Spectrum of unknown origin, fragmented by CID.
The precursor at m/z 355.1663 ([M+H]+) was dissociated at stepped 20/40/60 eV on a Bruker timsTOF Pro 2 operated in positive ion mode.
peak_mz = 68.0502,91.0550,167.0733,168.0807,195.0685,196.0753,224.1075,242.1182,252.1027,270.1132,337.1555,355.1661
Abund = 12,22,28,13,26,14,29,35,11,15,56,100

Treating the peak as [M+H]+ leaves a neutral of 355.1663 - 1.0073 = 354.1590 Da.
Formula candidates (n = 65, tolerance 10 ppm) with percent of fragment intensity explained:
C13H22N8O2S +1.1 ppm, 74%
C20H22N2O4 +3.0 ppm, 100%
C10H20F2N8O4 +4.1 ppm, 74%
C12H26N4O6S +4.9 ppm, 81%
C14H23N6O3P +5.9 ppm, 100%
Coverage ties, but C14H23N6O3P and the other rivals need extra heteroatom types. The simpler C20H22N2O4 is right (+3.0 ppm; RDBE 11).
Annotated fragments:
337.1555 C20H21N2O3+, loss of water (H2O)
91.0550 C7H7+, loss of C13H16N2O4; benzyl/tropylium
68.0502 C4H6N+, loss of C16H17NO4
Each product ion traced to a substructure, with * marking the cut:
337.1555 *C(=O)c1ccc(C(=O)N2CCC(OCCCc3ccccc3)C2)cn1
91.0550 *Cc1ccccc1
68.0502 *C1CCN(*)C1
Hit: 5-[3-(3-phenylpropoxy)pyrrolidine-1-carbonyl]pyridine-2-carboxylic acid, C20H22N2O4, O=C(O)c1ccc(C(=O)N2CCC(OCCCc3ccccc3)C2)cn1
